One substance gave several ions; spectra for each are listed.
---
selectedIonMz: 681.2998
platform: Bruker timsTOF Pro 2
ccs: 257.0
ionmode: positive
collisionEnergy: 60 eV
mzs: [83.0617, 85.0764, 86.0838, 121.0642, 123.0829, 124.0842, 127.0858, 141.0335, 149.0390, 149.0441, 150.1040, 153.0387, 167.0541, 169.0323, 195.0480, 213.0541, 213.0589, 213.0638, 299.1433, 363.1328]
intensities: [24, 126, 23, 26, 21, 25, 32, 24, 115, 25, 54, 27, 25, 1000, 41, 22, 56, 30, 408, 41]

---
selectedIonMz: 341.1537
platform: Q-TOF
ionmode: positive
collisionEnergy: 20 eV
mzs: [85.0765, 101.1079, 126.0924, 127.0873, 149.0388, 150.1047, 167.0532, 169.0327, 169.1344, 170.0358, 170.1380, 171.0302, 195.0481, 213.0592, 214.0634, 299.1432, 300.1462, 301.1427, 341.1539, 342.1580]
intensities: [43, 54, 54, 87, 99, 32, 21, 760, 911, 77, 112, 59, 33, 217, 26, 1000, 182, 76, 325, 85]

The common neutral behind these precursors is 340.1463 from 681.2998 as [2M+H]+; 340.1464 from 341.1537 as [M+H]+.
Formula	C16H24N2O4S
Fragments	from the [2M+H]+ precursor, 213.0589 C10H13O3S+, 195.0480 C10H11O2S+, 169.0323 C8H9O2S+, 127.0858 C6H11N2O+, 85.0764 C4H9N2+
Smiles	C1CN(C(C)=O)CCN1S(=O)(=O)c1cc(C)c(C)cc1OCC
